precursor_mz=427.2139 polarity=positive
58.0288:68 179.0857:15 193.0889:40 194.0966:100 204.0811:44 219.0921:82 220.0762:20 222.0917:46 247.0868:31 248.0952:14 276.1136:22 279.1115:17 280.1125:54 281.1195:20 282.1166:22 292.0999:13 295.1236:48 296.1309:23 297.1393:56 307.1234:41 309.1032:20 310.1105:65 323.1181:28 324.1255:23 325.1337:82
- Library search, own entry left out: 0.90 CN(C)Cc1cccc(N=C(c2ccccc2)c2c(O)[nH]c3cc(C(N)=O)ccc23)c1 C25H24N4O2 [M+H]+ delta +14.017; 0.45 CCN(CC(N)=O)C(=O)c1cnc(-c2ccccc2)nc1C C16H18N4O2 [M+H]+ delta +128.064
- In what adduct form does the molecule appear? [M+H]+
- Neutral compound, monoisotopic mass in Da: 426.2056
- Based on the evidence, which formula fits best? C26H26N4O2
- Peak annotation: 325.1337 C22H17N2O+; 310.1105 C21H14N2O+; 297.1393 C21H17N2+; 295.1236 C21H15N2+; 219.0921 C15H11N2+; 204.0811 C15H10N+; 194.0966 C14H12N+; 58.0288 C2H4NO+
- Inferred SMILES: CNC(=O)c1ccc2c(C(=Nc3cccc(CN(C)C)c3)c3ccccc3)c(O)[nH]c2c1
- Common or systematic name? MEK inhibitor
- Which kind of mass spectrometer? Orbitrap ID-X
- CE: NCE 60
